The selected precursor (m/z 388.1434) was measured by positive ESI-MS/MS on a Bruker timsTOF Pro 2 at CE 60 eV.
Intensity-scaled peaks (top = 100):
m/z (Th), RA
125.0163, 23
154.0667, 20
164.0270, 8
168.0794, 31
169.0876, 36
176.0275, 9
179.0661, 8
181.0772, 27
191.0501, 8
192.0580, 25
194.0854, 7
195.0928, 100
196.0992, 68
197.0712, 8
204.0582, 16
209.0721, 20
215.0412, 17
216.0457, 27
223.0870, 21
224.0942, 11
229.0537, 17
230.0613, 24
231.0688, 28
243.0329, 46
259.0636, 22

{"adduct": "[M+H]+", "formula": "C20H22ClN3O3", "smiles": "Cc1ccc(-n2ncc(C(=O)N3CCC(C(=O)O)CC3)c2C2CC2)cc1Cl"}
